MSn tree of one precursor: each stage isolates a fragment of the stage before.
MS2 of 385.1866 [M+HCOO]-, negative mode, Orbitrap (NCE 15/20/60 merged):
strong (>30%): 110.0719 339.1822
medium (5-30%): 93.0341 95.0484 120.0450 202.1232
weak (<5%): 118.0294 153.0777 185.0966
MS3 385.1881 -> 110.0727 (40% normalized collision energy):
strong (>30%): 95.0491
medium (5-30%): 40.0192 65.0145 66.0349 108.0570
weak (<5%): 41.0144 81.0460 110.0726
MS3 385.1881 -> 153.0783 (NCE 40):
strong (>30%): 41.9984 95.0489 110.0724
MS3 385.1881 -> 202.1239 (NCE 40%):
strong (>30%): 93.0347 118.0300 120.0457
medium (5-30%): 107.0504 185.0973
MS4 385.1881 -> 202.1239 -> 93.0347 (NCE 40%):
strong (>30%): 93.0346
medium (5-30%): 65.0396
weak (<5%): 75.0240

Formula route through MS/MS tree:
C20H25N4O4- -(C15H17NO4)-> C5H8N3-
C20H25N4O4- -(C14H16O3)-> C6H9N4O-
C20H25N4O4- -(C7H9N3O3)-> C13H16NO- -(C7H11N)-> C6H5O-
1. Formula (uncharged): C19H24N4O2
2. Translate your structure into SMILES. C(=O)(Nc1cc(C)nn1C)NC1CC2(CCCC2)Oc2ccccc21
3. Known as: 1-{3,4-dihydrospiro[1-benzopyran-2,1'-cyclopentan]-4-yl}-3-(1,3-dimethyl-1H-pyrazol-5-yl)urea
